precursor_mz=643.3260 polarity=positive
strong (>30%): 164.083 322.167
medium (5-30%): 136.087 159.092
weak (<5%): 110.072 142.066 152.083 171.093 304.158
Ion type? [2M+H]+. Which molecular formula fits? C18H19N5O. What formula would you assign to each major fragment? 322.167 C18H20N5O+, 164.083 C8H10N3O+, 136.087 C7H10N3+. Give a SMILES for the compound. Cc1nnc2n1CC(C(=O)NC1(c3ccc(C#N)cc3)CC1)CC2. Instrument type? Bruker timsTOF Pro 2. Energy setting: 60 eV. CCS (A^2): 240.5.
